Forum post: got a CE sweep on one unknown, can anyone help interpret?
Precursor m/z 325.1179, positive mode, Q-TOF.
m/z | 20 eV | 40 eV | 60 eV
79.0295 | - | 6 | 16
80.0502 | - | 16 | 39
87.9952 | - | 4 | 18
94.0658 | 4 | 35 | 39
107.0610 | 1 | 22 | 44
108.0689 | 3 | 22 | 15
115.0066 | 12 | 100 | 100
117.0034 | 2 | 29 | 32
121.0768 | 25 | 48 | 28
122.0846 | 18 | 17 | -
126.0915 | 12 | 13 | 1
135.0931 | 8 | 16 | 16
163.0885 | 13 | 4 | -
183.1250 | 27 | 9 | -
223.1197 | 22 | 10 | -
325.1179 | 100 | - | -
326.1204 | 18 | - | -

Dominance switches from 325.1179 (C13H18ClN6O2+) to 115.0066 (C4H4ClN2+) across the collision energy range.
1. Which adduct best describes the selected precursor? [M+H]+
2. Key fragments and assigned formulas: 223.1197 C10H15N4O2+, 183.1250 C8H15N4O+, 126.0915 C7H12NO+, 122.0846 C7H10N2+, 121.0768 C7H9N2+, 115.0066 C4H4ClN2+, 108.0689 C6H8N2+, 107.0610 C6H7N2+
3. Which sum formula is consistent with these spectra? C13H17ClN6O2
4. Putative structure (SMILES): COC1CN(C(=O)Cn2cc(Cl)cn2)CC1c1cn(C)nn1
